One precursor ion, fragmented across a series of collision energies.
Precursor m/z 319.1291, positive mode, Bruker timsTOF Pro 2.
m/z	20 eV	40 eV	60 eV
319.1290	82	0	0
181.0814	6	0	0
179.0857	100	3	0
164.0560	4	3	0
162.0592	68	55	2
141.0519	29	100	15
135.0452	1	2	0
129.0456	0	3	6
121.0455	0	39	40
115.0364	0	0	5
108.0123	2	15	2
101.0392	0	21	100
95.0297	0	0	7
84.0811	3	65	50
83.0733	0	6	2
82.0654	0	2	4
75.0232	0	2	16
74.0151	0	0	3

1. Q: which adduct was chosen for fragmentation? [M+H]+
2. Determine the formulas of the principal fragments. 162.0592 C6H12NO2S+; 141.0519 C8H7F2+; 108.0123 C2H6NO2S+; 84.0811 C5H10N+; 75.0232 C6H3+
3. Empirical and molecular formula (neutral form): C14H20F2N2O2S
4. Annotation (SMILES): CC(NCC1CCCN1S(C)(=O)=O)c1cc(F)cc(F)c1
